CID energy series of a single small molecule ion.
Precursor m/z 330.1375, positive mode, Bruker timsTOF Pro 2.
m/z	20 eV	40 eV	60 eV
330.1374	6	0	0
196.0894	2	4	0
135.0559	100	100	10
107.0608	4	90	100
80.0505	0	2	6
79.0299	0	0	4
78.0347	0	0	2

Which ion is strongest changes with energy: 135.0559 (C7H7N2O+) at the low end, 107.0608 (C6H7N2+) at the high end.
adduct: [M+H]+
fragments: 135.0559 C7H7N2O+, 107.0608 C6H7N2+
formula: C18H20ClN3O
smiles: O=C(CCc1ncccn1)N1CCC(c2ccc(Cl)cc2)CC1
